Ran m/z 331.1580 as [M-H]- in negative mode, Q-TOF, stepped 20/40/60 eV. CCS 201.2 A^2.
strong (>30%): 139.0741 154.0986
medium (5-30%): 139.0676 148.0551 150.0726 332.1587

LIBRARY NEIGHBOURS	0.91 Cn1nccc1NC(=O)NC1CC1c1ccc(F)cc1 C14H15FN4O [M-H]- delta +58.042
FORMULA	C17H21FN4O2
GROUPS	methoxy; urea; benzene ring; pyrazole; aryl fluoride
SMILES	COCCc1cc(NC(=O)NC2CC2c2ccc(F)cc2)n(C)n1
